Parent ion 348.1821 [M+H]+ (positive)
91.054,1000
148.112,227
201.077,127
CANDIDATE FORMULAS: C20H21N5O (+0.6 ppm), C9H26FN7O4S (-0.8 ppm), C12H25N7O3S (+2.5 ppm), C9H24ClF2N9O (-3.5 ppm), C15H21F4N5 (+4.4 ppm); 20 CHNOPSFCl formulas within 5 ppm
FORMULA: C20H21N5O
DIAGNOSTIC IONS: 91.054 = benzyl/tropylium
SMILES: O=C(NCc1ccnc(-n2cccn2)c1)N(Cc1ccccc1)C1CC1
INSTRUMENT: Orbitrap ID-X
COLLISION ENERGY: 30% (normalized)
